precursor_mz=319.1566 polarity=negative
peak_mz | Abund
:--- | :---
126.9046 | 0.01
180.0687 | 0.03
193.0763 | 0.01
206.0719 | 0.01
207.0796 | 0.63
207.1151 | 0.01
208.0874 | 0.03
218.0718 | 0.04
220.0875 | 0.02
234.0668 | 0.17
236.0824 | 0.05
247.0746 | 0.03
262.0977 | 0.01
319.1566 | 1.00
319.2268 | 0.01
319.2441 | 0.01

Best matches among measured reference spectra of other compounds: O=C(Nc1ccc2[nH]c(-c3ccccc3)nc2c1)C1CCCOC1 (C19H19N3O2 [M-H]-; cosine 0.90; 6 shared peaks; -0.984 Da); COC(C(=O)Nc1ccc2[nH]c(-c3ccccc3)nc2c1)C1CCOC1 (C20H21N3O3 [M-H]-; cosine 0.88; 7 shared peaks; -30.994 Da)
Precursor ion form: [M-H]-
Which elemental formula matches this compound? C19H20N4O
Groups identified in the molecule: amide; tertiary amine; benzene ring; pyrrolidine; imidazole
Assigned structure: CN1CCCC1C(=O)Nc1ccc(-c2nc3ccccc3[nH]2)cc1
MS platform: Orbitrap ID-X
Energy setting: merged NCE 20/60
